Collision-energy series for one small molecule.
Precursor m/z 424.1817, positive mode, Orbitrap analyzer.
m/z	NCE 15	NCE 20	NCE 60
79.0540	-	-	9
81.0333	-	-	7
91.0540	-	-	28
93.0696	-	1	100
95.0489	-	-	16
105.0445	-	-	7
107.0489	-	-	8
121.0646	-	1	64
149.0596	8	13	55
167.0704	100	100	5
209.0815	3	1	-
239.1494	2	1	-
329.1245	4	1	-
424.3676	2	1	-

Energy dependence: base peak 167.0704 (C9H11O3+) at low CE -> 93.0696 (C7H9+) at high CE.
Adduct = [M+NH4]+
Formula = C17H26O11
Smiles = CC(=O)OC1(C)CC(O)C2(O)C=COC(OC3OC(CO)C(O)C(O)C3O)C12
Name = 8-O-Acetylharpagide
Main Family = Lamiaceae
